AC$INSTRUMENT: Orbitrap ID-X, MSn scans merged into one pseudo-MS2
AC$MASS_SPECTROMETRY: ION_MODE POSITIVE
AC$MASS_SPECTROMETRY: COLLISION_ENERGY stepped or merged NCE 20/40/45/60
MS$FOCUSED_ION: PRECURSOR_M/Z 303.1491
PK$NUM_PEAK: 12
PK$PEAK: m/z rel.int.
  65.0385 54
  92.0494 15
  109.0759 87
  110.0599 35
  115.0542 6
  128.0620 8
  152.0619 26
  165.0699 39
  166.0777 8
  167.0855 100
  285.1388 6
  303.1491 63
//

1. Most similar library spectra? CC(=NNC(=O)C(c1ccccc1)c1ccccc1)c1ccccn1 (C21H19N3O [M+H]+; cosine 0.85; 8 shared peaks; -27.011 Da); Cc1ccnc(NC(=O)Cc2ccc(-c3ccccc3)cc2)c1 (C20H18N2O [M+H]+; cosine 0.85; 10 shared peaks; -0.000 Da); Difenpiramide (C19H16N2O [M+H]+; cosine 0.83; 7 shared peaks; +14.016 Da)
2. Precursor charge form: [M+H]+
3. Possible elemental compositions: C20H18N2O (-0.3 ppm), C12H20ClFN6 (-1.2 ppm), C8H21F2N6O2P (-4.4 ppm), C7H23ClN8OS (+4.7 ppm), C13H15FN8 (+4.8 ppm); 16 CHNOPSFCl formulas within 5 ppm
4. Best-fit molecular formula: C20H18N2O
5. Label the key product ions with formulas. 285.1388 C20H17N2+, 167.0855 C13H11+, 166.0777 C13H10+, 165.0699 C13H9+, 152.0619 C12H8+, 109.0759 C6H9N2+, 92.0494 C6H6N+
6. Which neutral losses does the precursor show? H2O (water) to 285.1388
7. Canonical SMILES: O=C(Cc1ccc(-c2ccccc2)cc1)Nc1ccc(C)cn1
